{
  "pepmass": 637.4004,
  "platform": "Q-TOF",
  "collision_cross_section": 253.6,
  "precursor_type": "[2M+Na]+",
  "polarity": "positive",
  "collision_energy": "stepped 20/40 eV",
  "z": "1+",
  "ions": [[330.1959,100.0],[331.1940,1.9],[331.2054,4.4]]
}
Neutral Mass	307.2060
Formula	C17H26FN3O
